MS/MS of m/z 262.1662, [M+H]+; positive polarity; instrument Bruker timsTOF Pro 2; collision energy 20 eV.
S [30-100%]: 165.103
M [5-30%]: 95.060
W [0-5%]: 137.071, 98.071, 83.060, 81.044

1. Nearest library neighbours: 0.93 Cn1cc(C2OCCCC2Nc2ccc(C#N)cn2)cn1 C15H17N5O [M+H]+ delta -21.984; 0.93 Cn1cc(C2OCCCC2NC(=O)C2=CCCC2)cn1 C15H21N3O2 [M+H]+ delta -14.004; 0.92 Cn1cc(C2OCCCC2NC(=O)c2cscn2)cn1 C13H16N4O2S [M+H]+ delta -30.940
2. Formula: C13H19N5O
3. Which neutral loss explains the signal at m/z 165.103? C4H7N3
4. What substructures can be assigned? secondary amine; pyrazole
5. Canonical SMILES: Cn1cc(C2OCCCC2NCc2cc[nH]n2)cn1
